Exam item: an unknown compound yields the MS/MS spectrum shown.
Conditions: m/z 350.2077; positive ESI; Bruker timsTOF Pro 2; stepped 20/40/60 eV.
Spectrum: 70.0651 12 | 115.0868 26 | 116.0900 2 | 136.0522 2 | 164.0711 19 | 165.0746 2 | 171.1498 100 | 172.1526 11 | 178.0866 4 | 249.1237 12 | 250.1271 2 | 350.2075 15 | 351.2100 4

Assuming [M+H]+, subtracting the adduct gives 350.2077 - 1.0073 = 349.2004 Da for the neutral.
28 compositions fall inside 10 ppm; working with C18H27N3O4 (+0.8 ppm; RDBE 7).
How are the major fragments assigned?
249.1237 C13H17N2O3+, loss of C5H11NO
171.1498 C9H19N2O+, loss of C9H9NO3
164.0711 C9H10NO2+, loss of C9H18N2O2
115.0868 C5H11N2O+, loss of C13H17NO3
70.0651 C4H8N+, loss of C14H20N2O4
Annotation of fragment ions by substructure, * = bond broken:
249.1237 *CN(C)C(C)C(=O)Nc1ccc2c(c1)OCCO2
171.1498 *C(C)N(C)CC(=O)NC(C)(C)C
70.0651 *NC(C)(C)C
Identified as CC(C(=O)Nc1ccc2c(c1)OCCO2)N(C)CC(=O)NC(C)(C)C (molecular formula C18H27N3O4).
